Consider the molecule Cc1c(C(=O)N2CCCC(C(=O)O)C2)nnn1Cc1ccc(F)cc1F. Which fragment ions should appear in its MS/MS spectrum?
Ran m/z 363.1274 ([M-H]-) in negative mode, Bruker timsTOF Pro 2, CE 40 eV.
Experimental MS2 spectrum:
strong (>30%): 93.015 113.021 [C6H3F2-] 140.051 160.057
medium (5-30%): 128.072 [C6H10NO2-] 134.041 186.048 188.063 [C10H7FN3-]
